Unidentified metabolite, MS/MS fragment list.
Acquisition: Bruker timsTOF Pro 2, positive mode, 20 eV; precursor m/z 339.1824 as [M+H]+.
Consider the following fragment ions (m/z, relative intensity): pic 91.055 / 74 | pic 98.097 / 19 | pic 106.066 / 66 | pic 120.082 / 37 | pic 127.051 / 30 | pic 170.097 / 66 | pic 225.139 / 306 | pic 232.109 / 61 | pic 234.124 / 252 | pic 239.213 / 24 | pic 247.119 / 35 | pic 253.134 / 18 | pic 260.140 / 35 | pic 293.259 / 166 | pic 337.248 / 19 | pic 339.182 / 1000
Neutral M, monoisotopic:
338.1743
Top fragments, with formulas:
234.124 C12H16N3O2+; 225.139 C15H17N2+; 91.055 C7H7+
Fragment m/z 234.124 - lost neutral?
C7H7N
Motif-indicating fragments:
91.055 = benzyl/tropylium
What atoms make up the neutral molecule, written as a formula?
C19H22N4O2
Substructures:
amide, tertiary amine, urea, benzene ring, pyridine
Structural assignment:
CC(c1ccccn1)N(CC(=O)N1CCNC1=O)Cc1ccccc1
